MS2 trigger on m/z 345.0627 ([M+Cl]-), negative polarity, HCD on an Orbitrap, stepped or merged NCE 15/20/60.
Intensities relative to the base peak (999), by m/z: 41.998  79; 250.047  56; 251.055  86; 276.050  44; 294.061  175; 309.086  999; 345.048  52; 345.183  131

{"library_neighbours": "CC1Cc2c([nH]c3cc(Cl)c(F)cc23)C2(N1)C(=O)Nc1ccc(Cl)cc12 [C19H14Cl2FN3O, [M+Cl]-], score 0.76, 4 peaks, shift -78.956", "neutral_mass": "310.0929", "candidate_formulas": "C10H19N2O7P (+1.0 ppm), C15H13F3N2O2 (+1.2 ppm), C10H14ClF3N6 (+4.0 ppm); 33 CHNOPSFCl formulas within 5 ppm", "formula": "C15H13F3N2O2", "fragments": "309.086 C15H12F3N2O2-; 294.061 C14H9F3N2O2-; 41.998 CNO-", "smiles": "COc1ccc(Nc2cccc(C(F)(F)F)c2)c(C(N)=O)c1"}
